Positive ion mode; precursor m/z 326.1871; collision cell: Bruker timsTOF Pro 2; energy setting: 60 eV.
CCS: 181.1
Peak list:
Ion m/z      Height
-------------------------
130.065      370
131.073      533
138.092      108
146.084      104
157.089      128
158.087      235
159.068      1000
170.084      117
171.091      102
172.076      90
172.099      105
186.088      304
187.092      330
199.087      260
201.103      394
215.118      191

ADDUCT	[M+H]+
FORMULA	C19H23N3O2
SMILES	COc1ccc2nc(C)cc(N3CCN(C(=O)C4CC4)CC3)c2c1
NAME	4-(4-cyclopropanecarbonylpiperazin-1-yl)-6-methoxy-2-methylquinoline
